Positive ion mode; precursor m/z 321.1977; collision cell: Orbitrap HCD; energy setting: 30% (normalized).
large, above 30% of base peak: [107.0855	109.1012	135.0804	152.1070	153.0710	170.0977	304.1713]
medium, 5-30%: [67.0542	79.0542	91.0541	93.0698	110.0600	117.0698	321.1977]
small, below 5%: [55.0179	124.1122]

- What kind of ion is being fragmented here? [M+H]+
- Composition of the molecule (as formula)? C18H25FN2O2
- Please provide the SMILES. C1CC2(CCC1N)CC2C(=O)NCCc1cc(F)ccc1OC
